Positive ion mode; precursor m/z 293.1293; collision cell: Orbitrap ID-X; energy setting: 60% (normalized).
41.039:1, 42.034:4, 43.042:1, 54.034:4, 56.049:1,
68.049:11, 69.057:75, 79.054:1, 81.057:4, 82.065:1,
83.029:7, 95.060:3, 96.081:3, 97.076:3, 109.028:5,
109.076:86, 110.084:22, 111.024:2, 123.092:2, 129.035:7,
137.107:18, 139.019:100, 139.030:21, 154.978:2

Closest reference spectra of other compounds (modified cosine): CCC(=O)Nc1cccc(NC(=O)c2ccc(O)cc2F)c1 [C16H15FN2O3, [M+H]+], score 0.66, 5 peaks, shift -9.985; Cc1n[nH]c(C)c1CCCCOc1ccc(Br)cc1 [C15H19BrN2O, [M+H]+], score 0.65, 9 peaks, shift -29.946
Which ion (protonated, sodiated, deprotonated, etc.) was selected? [M+H]+
Possible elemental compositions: C11H16N8S (+0.5 ppm), C15H17FN2O3 (-1.0 ppm), C18H16N2O2 (+2.9 ppm), C8H14F2N8O2 (+4.3 ppm); 18 CHNOPSFCl formulas within 5 ppm
Give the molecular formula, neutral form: C15H17FN2O3
Assigned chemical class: Benzene and substituted derivatives / Benzoic acids and derivatives
Identity: Acoramidis
Proposed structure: c1(OCCCc2c(C)n[nH]c2C)cc(C(=O)O)ccc1F
